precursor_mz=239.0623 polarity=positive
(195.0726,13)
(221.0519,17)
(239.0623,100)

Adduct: [M+H]+
Neutral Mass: 238.0554
Formula: C11H8F2N2O2
Precursor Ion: C11H9F2N2O2+
Smiles: Cn1cc(C(=O)O)c(-c2ccc(F)cc2F)n1
Instrument: Orbitrap ID-X
Collision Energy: 20% (normalized)
